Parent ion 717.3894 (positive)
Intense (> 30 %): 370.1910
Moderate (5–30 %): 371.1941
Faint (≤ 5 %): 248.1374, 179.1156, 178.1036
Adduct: [2M+Na]+
Formula: C19H26FN3O2
Fragments: 248.1374 C11H19N3NaO2+; 179.1156 C8H16N2NaO+
Groups: lactam; urea; benzene ring; aryl fluoride
Smiles: CCCN1CCCN(C(=O)NC2CC(c3ccccc3F)C2)CC1=O
Instrument: Bruker timsTOF Pro 2
Collision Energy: 60 eV
Ccs: 260.7
